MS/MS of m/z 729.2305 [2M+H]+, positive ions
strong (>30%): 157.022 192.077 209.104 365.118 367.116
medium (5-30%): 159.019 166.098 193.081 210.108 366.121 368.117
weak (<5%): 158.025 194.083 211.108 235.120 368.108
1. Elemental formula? C17H18ClFN4O2
2. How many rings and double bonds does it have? 10
3. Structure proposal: C1Cc2c(ncn(C)c2=O)CN1C(=O)NC(C)c1ccc(F)cc1Cl
4. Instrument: Bruker timsTOF Pro 2
5. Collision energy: stepped 20/40/60 eV
6. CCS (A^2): 244.9
